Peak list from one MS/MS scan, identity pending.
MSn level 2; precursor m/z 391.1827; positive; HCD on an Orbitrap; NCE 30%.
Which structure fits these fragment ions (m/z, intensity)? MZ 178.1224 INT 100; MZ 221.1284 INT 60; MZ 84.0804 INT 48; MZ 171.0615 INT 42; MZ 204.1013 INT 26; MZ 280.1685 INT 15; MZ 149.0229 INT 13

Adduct [M+H]+ -> M = 391.1827 - 1.0073 = 390.1754 Da
Tolerance 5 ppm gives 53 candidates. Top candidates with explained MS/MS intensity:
C21H24F2N2O3 -0.2 ppm, 100%
C10H31N8O2PS2 +1.3 ppm, 100%
C14H24F2N8OS -2.0 ppm, 100%
C16H25ClF2N6O +2.0 ppm, 100%
C15H25F2N6O2P +2.5 ppm, 100%
Parsimony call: C21H24F2N2O3 (-0.2 ppm, RDBE 10) beats C10H31N8O2PS2, which covers the fragments equally but needs more heteroatom kinds.
How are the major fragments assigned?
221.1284 C12H17N2O2+, loss of C9H8F2O
204.1013 C12H14NO2+, loss of C9H11F2NO
178.1224 C11H16NO+, loss of C10H9F2NO2
171.0615 C9H9F2O+, loss of C12H16N2O2
84.0804 C5H10N+, loss of C16H15F2NO3; tetrahydropyridinium (piperidine type)
Cleaved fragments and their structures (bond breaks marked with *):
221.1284 *NC(=O)N1CCC(c2ccc(O)cc2)CC1
204.1013 *C(=O)N1CCC(c2ccc(O)cc2)CC1
178.1224 *N1CCC(c2ccc(O)cc2)CC1
171.0615 *C(C)c1cccc(OC(F)F)c1
Identified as CC(NC(=O)N1CCC(c2ccc(O)cc2)CC1)c1cccc(OC(F)F)c1 (molecular formula C21H24F2N2O3).
The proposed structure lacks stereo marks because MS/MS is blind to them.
